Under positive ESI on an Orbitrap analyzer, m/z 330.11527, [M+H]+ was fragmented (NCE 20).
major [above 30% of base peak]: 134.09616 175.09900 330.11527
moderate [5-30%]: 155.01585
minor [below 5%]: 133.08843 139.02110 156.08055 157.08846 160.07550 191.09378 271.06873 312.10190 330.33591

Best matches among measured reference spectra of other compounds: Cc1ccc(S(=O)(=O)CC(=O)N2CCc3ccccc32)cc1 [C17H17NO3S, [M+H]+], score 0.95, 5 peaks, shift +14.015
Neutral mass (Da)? 329.1086
Write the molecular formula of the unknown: C18H19NO3S
Which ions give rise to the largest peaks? 175.09900 C11H13NO+; 155.01585 C7H7O2S+; 134.09616 C9H12N+
What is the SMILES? Cc1ccc(S(=O)(=O)CC(=O)N2c3ccccc3CC2C)cc1
Proper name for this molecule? 2-methyl-1-{[(4-methylphenyl)sulfonyl]acetyl}indoline
